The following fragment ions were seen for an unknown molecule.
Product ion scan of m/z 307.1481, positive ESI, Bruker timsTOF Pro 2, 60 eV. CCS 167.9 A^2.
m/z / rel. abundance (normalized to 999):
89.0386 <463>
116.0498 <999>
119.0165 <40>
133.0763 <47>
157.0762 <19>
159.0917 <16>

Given [M+H]+, one obtains M = 307.1481 - 1.0073 = 306.1408 Da.
Accurate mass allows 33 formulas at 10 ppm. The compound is C16H22N2O2S (+2.0 ppm, 7 rings plus double bonds).
Going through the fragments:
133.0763 C8H9N2+, loss of C8H14O2S
119.0165 C4H7O2S+, loss of C12H16N2
116.0498 C8H6N+, loss of C8H17NO2S
89.0386 C7H5+, loss of C9H18N2O2S
Fragment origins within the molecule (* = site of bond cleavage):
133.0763 *N(*)Cc1ccccc1C#N
119.0165 *C1CCS(=O)(=O)C1
116.0498 *Cc1ccccc1C#N
89.0386 *Cc1ccccc1*
The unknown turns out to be 2-{[(1,1-dioxo-1lambda6-thiolan-3-yl)(2-methylpropyl)amino]methyl}benzonitrile; its formula is C16H22N2O2S and its SMILES is C1CC(N(Cc2ccccc2C#N)CC(C)C)CS1(=O)=O.
